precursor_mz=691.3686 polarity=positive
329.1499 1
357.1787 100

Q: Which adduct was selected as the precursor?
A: [2M+Na]+
Q: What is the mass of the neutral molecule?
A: 334.1893
Q: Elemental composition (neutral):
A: C18H26N2O4
Q: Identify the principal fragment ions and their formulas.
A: 357.1787 C18H26N2NaO4+
Q: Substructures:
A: amide, furan
Q: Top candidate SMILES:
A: CCOC1CC(NC(=O)CCCNC(=O)c2ccco2)C12CCC2
Q: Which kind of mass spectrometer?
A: Bruker timsTOF Pro 2
Q: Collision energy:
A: 60 eV
Q: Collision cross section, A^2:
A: 267.8
